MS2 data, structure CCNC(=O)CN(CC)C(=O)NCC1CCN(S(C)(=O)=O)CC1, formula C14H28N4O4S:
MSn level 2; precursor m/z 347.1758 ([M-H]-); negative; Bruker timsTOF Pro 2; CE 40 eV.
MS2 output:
Large, 30-100%: 129.1035 [C6H13N2O-]
Medium, 5-30%: 101.0721 [C4H9N2O-],127.0871 [C6H11N2O-]
